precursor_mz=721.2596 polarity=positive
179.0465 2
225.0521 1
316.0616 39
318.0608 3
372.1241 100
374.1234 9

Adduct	[2M+Na]+
Formula	C18H23NO4S
Smiles	CC(C)(C)S(=O)(=O)CCNC(=O)COc1ccc2ccccc2c1
Instrument	Bruker timsTOF Pro 2
Collision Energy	stepped 20/40/60 eV
Ccs	264.3
